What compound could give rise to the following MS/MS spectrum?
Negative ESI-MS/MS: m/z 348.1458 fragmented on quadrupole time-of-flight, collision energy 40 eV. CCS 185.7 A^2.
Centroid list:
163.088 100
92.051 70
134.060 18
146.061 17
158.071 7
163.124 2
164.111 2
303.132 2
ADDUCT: [M-H]-
NEUTRAL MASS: 349.1539
PRECURSOR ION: C19H18N5O2-
FRAGMENTS: 163.088 C9H11N2O-, 158.071 C9H8N3-, 146.061 C9H8NO-, 134.060 C8H8NO-, 92.051 C6H6N-
FORMULA: C19H19N5O2
SMILES: O=C(CCNC(=O)Nc1ccn(-c2ccccc2)n1)Nc1ccccc1
